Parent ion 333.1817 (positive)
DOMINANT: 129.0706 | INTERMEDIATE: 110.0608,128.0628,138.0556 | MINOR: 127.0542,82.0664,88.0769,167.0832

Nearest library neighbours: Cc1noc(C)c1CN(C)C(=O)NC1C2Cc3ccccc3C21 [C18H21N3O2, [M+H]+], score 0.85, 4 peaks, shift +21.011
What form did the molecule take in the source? [M+H]+
Possible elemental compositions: C10H26ClFN6O3 (+1.6 ppm), C18H24N2O4 (+2.5 ppm), C12H25N6O3P (+5.6 ppm), C13H24F4N2O3 (+6.4 ppm), C19H25FN2S (+6.5 ppm); 36 CHNOPSFCl formulas within 10 ppm
Molecular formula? C18H24N2O4
How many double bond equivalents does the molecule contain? 8
Annotation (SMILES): N1(CCOC)CC(C(=O)NCC2(O)Cc3ccccc3C2)CC1=O
Which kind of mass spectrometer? Bruker timsTOF Pro 2
Which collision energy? 40 eV
CCS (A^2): 184.8
